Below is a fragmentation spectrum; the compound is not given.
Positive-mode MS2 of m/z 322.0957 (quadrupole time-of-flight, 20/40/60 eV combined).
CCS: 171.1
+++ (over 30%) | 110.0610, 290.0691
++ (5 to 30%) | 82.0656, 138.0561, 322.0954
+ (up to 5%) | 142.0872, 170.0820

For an [M+H]+ ion, the uncharged species has mass 322.0957 - 1.0073 = 321.0884 Da.
Formula: C15H16ClN3O3, +1.3 ppm, RDBE 9 (one of 66 candidates at 10 ppm).
With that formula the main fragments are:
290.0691 C14H13ClN3O2+, loss of methanol (CH4O)
110.0610 C6H8NO+, loss of C9H9ClN2O2
82.0656 C5H8N+, loss of C10H9ClN2O3
Give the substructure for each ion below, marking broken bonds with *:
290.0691 *CCN1CC(c2nc(-c3ccccc3Cl)no2)CC1=O
110.0610 *CCN1CC(*)CC1=O
Annotated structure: 4-[3-(2-chlorophenyl)-1,2,4-oxadiazol-5-yl]-1-(2-methoxyethyl)pyrrolidin-2-one (C15H16ClN3O3), COCCN1CC(c2nc(-c3ccccc3Cl)no2)CC1=O
